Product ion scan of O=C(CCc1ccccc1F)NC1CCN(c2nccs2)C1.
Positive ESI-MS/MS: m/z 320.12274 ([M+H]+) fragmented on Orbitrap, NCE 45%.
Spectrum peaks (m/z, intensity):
70.06496=46(C4H8N+) 103.05406=66(C8H7+) 109.04467=105(C7H6F+) 113.01667=71(C4H5N2S+) 123.06025=817(C8H8F+) 125.01667=25(C5H5N2S+) 142.04326=35(C5H8N3S+) 153.04792=532(C7H9N2S+) 170.07463=1000(C7H12N3S+) 320.12282=29(C16H19FN3OS+)
